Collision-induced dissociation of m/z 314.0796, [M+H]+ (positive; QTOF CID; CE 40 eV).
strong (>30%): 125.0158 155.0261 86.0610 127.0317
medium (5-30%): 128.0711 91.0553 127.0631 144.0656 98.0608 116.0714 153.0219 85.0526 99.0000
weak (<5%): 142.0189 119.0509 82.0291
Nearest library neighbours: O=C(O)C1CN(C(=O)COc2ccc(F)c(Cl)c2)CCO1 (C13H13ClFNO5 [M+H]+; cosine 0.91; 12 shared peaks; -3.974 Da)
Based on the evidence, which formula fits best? C14H16ClNO5
Diagnostic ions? 125.0158 = chlorobenzyl
DBE: 7
Annotated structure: Cc1cc(OCC(=O)N2CCOC(C(=O)O)C2)ccc1Cl
